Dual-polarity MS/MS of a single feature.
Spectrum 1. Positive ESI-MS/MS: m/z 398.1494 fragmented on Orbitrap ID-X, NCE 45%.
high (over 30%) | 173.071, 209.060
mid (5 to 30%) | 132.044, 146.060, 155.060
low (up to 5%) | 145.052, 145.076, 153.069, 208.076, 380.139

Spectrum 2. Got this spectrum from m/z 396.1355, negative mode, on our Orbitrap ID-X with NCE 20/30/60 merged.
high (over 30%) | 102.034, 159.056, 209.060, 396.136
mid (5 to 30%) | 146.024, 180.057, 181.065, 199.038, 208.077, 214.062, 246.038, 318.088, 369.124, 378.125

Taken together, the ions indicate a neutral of 397.1421 from 398.1494 as [M+H]+; 397.1428 from 396.1355 as [M-H]-.
1. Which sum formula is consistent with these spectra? C24H19N3O3
2. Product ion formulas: from the [M+H]+ precursor, 209.060 C14H9O2+, 173.071 C10H9N2O+, 155.060 C10H7N2+, 146.060 C9H8NO+, 132.044 C8H6NO+
3. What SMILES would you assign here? N(Cc1nn(C)c(=O)c2ccccc12)C(=O)c1ccccc1C(=O)c1ccccc1
